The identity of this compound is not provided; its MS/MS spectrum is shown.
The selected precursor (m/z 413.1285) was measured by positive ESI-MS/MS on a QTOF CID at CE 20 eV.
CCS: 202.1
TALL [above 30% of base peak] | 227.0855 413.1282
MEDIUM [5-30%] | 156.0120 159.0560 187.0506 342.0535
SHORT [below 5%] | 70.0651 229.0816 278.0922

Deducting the [M+H]+ adduct from the precursor gives 413.1285 - 1.0073 = 412.1212 Da.
Of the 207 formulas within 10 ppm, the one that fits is C20H20N4O4S (+1.7 ppm, RDBE 13).
What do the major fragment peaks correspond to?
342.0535 C16H12N3O4S+, loss of pyrrolidine (C4H9N)
187.0506 C10H7N2O2+, loss of C10H14N2O2S
159.0560 C9H7N2O+, loss of C11H14N2O3S
156.0120 C6H6NO2S+, loss of C14H15N3O2
Substructure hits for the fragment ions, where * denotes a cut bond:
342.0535 *S(=O)(=O)c1ccc(NC(=O)Cc2n[nH]c(=O)c3ccccc23)cc1
187.0506 *C(=O)Cc1n[nH]c(=O)c2ccccc12
159.0560 *Cc1n[nH]c(=O)c2ccccc12
156.0120 *Nc1ccc(S(*)(=O)=O)cc1
Annotated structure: 2-(4-oxo-3,4-dihydrophthalazin-1-yl)-N-[4-(pyrrolidine-1-sulfonyl)phenyl]acetamide (C20H20N4O4S), O=C(Cc1n[nH]c(=O)c2ccccc12)Nc1ccc(S(=O)(=O)N2CCCC2)cc1
